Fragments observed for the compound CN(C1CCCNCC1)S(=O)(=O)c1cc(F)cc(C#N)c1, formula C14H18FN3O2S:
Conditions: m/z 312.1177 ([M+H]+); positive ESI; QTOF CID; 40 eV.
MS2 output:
STRONG (>30%): [98.0967 [C6H12N+]]
MEDIUM (5-30%): [69.0698 [C5H9+]; 189.1379]
WEAK (<5%): [81.0700 [C6H9+]; 70.0649 [C4H8N+]; 79.0542 [C6H7+]]
CCS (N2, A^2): 174.0
